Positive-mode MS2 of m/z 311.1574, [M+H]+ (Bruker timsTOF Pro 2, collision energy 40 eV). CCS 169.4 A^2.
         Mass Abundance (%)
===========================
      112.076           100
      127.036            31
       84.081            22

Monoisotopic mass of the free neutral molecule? 310.1493. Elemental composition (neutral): C16H20F2N2O2. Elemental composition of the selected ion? C16H21F2N2O2+. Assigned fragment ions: 127.036 C7H5F2+, 112.076 C6H10NO+, 84.081 C5H10N+. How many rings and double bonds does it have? 7. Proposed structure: CCN(Cc1ccc(F)cc1F)C(=O)C1CCCC(=O)N1C.
